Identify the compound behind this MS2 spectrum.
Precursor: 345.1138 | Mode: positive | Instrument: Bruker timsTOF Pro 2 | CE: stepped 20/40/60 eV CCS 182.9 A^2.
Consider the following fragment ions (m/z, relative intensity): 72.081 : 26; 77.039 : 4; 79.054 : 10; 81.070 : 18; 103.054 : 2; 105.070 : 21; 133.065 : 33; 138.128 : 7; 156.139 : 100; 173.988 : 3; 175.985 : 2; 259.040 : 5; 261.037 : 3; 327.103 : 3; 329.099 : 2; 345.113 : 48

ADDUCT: [M+H]+
FORMULA: C16H22Cl2N2O2
SMILES: CC(C(=O)Nc1cc(Cl)ccc1Cl)N(C)CC1CCCC1O
